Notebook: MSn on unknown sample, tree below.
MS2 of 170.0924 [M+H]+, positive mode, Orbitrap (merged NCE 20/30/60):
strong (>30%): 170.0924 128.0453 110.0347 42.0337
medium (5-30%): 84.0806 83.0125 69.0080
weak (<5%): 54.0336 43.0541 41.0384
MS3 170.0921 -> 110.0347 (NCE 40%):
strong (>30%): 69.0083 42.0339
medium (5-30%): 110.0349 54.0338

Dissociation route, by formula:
C7H12N3O2+ -(C3H8O)-> C4H4N3O+
1. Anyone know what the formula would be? C7H11N3O2
2. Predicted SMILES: Cc1c(C(=O)O)nnn1C(C)C
